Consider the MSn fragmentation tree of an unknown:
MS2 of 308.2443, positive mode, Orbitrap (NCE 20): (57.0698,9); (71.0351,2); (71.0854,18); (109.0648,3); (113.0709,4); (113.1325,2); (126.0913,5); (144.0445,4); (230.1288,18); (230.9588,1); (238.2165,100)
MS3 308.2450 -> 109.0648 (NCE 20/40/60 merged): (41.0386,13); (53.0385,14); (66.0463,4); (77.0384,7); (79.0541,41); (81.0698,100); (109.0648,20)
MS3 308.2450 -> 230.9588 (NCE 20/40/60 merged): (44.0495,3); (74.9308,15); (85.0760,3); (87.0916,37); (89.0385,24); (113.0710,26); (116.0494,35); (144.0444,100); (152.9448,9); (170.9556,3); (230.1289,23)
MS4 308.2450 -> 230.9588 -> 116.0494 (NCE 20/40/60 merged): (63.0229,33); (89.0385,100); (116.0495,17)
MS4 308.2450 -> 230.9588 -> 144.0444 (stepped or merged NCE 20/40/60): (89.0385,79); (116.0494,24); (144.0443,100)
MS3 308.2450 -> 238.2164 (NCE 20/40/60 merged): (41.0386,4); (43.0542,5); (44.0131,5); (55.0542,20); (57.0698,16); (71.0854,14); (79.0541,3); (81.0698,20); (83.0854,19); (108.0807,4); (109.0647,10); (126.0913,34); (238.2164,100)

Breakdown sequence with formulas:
C16H30N5O+ -(C9H21N5)-> C7H9O+
C16H30N5O+ -(CH2N4)-> C15H28NO+
adduct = [M+H]+
formula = C16H29N5O
smiles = CC(C)CCCC(C)NC(=O)C1(n2cnnn2)CCCCC1
